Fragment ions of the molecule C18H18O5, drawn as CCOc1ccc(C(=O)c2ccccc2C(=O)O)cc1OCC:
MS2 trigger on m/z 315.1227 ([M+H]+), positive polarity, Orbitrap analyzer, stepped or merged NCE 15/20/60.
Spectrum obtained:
[
[65.0385:16]
[93.0335:14] C6H5O+
[111.0439:38]
[121.0284:19] C7H5O2+
[121.0646:11] C8H9O+
[129.0699:15]
[139.0751:100] C8H11O2+
[149.0232:85] C8H5O3+
[157.0648:45]
[167.1064:57] C10H15O2+
[185.0599:38]
[195.0443:15] C13H7O2+
[213.0549:22] C13H9O3+
[241.0498:43] C14H9O4+
[269.0809:24] C16H13O4+
[297.1122:92] C18H17O4+
]
